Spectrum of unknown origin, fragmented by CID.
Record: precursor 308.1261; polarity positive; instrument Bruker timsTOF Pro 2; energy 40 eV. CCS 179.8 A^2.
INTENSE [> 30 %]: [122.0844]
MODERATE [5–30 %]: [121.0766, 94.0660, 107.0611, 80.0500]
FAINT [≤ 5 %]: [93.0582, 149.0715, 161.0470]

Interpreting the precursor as [M+H]+ gives M = 308.1261 - 1.0073, i.e. 307.1188 Da.
formula_candidates=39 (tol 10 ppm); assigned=C15H13N7O; error=+2.2 ppm; rdbe=13
Main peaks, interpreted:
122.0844 C7H10N2+, loss of C8H4N5O
121.0766 C7H9N2+, loss of C8H5N5O
107.0611 C6H7N2+, loss of C9H7N5O
80.0500 C5H6N+, loss of C10H8N6O
Suggested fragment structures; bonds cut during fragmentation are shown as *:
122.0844 *c1ccnc(N(C)C)c1
121.0766 *c1ccnc(N(C)C)c1
80.0500 *c1ccnc(*)c1
The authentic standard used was 4-(3-{imidazo[1,2-a]pyrazin-3-yl}-1,2,4-oxadiazol-5-yl)-N,N-dimethylpyridin-2-amine, C15H13N7O, SMILES CN(C)c1cc(-c2nc(-c3cnc4cnccn34)no2)ccn1.
